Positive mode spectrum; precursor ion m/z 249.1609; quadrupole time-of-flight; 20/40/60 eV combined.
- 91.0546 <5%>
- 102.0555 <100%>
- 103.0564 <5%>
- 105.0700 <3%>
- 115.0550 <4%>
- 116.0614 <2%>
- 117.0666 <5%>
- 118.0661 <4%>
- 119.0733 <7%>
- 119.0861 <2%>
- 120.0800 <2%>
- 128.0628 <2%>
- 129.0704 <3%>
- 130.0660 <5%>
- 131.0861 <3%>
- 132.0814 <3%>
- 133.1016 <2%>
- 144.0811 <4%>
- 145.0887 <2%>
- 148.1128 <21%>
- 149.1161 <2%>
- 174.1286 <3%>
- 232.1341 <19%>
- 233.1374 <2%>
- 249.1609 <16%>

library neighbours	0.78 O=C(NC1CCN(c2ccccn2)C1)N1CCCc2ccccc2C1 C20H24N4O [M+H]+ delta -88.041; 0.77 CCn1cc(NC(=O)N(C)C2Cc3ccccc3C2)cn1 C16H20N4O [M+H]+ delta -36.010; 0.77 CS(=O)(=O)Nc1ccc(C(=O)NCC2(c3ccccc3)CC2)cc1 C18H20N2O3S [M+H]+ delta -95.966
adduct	[M+H]+
formula	C14H20N2O2
precursor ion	C14H21N2O2+
neutral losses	H3N (ammonia) to 232.1341
diagnostic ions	91.0546 = benzyl/tropylium
smiles	CCc1ccc(C2CN(C(=O)CO)CCN2)cc1
